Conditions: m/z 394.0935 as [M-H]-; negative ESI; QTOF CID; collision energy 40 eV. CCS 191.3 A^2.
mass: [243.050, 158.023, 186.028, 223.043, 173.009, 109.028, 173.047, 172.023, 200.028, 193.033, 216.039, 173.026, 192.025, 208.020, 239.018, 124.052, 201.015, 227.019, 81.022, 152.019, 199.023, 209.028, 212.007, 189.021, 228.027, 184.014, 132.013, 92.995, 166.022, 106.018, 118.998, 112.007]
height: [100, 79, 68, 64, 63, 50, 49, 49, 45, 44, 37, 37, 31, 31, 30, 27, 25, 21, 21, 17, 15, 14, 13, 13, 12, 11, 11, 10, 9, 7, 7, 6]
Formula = C17H13F4N5O2
Groups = amide, methoxy, benzene ring, pyrazole, trifluoromethyl, aryl fluoride
Smiles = COc1ccc(-n2ncc(C(=O)Nc3cccc(F)c3C)c2C(F)(F)F)nn1
